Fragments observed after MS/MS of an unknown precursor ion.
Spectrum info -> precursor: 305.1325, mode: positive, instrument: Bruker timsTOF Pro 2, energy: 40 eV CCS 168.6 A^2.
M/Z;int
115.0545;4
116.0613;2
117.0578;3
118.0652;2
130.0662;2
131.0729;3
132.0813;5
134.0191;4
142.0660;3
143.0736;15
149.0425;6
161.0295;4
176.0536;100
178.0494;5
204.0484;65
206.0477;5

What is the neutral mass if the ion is [M+H]+? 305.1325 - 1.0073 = 304.1252 Da.
Even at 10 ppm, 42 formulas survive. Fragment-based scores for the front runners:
C7H22FN6O2PS +1.9 ppm, 96%
C16H20N2O2S +2.2 ppm, 95%
C9H17FN8OS +7.3 ppm, 96%
Equal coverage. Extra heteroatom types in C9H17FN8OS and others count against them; C16H20N2O2S stands (+2.2 ppm, RDBE 8).
Top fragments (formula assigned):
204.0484 C11H10NOS+, loss of C5H11NO
176.0536 C10H10NS+, loss of C6H11NO2
161.0295 C9H7NS+, loss of C7H14NO2
Solution: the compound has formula C16H20N2O2S and SMILES Cc1sc(-n2cccc2)c(C(=O)NCC2CCOC2)c1C.
